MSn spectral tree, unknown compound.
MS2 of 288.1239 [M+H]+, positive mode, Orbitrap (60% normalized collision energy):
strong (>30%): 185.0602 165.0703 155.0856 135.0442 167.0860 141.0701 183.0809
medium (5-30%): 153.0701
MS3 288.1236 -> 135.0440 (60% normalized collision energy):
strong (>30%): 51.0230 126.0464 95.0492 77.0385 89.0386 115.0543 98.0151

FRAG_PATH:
C16H18NO4+ -(C8H11NO2)-> C8H7O2+
{"formula": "C16H17NO4", "class": "Organoheterocyclic compounds / Benzazepines", "smiles": "OC1C=C2C3CN(Cc4cc5c(cc43)OCO5)C2CC1O", "name": "Hippagine", "reported_from": "Pancratium maritimum, Pancratium canariense, Pancratium sickenbergeri, Hippeastrum vittatum"}
